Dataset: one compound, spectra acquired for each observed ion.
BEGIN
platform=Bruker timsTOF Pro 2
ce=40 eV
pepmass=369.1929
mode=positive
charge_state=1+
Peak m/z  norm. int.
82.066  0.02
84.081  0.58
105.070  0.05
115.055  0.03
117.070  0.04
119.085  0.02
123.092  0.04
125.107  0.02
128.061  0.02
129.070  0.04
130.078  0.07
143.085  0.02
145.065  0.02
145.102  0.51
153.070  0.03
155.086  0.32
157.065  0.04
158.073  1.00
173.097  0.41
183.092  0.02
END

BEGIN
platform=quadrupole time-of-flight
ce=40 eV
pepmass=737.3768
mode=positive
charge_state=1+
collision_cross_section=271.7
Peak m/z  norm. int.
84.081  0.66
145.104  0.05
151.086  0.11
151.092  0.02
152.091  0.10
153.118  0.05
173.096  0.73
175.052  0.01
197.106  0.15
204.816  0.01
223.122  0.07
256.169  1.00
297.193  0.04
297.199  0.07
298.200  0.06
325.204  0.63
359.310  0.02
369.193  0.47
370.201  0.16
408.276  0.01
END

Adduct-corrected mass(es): 368.1856 from 369.1929 as [M+H]+, 368.1848 from 737.3768 as [2M+H]+.
Best-fit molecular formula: C20H24N4O3
Major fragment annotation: from the [M+H]+ precursor, 173.097 C12H13O+; 155.086 C12H11+; 145.102 C11H13+; 130.078 C10H10+; 84.081 C5H10N+
What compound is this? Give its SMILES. Cc1ccc(C2CC2C(=O)N2CCCC(n3cc(C(=O)O)nn3)C2)cc1C
